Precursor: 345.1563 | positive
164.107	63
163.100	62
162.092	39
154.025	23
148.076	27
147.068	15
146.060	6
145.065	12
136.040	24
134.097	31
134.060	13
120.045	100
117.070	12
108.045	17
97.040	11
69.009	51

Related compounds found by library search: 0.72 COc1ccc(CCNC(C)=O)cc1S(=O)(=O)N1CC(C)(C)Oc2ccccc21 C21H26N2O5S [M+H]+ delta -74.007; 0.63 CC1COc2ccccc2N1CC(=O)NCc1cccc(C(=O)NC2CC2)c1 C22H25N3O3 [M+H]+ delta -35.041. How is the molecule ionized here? [M+H]+. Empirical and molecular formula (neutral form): C17H20N4O4. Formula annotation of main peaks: 164.107 C10H14NO+; 162.092 C10H12NO+; 154.025 C5H4N3O3+; 148.076 C9H10NO+; 136.040 C7H6NO2+; 134.097 C9H12N+; 120.045 C7H6NO+; 108.045 C6H6NO+. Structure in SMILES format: CCn1nc(C)c([N+](=O)[O-])c1C(=O)N1CC(C)(C)Oc2ccccc21. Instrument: Bruker timsTOF Pro 2. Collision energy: 40 eV. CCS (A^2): 175.5.
